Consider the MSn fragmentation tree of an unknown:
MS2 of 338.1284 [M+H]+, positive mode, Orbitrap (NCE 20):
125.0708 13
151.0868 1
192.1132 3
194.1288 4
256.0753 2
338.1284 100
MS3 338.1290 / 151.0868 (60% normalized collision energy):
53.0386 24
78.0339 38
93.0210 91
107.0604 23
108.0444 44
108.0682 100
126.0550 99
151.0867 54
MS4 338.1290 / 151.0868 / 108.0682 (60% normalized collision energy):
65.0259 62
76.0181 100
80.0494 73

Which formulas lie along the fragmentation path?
C14H20N5O3S+, minus C6H9N3O2S gives C8H11N2O+, minus C2H3O gives C6H8N2+
Question: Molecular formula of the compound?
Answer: C14H19N5O3S
Question: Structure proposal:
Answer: COc1ccnc(N2CCN(S(=O)(=O)c3cn[nH]c3C)CC2)c1
